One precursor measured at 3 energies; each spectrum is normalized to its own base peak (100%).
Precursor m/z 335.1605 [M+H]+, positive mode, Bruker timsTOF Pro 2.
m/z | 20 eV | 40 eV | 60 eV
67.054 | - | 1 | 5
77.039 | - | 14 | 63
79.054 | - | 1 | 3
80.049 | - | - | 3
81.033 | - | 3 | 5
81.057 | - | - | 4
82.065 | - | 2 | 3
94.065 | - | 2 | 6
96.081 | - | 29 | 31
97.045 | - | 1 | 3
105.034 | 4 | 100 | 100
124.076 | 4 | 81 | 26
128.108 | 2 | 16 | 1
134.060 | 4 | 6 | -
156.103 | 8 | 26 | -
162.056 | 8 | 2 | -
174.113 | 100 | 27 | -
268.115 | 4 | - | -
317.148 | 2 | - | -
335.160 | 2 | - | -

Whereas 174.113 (C8H16NO3+) is the most intense fragment under gentle conditions, 105.034 (C7H5O+) prevails under harsh ones.
MolecularFormula: C17H22N2O5. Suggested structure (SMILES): N1(C(=O)CNC(=O)c2ccccc2)CCCC(COC)(C(=O)O)C1.
